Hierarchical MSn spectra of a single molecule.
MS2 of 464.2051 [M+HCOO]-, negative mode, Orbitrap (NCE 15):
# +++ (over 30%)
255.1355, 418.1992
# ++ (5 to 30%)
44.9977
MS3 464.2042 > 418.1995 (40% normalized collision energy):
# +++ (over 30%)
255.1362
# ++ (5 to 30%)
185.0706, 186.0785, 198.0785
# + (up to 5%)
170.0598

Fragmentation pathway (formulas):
C23H26N7O4- -(CH2O2)-> C22H24N7O2-
State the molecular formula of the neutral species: C22H25N7O2
In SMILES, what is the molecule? CCOc1ccccc1NC(=O)N1CCN(c2ccc(Nc3cccnc3)nn2)CC1
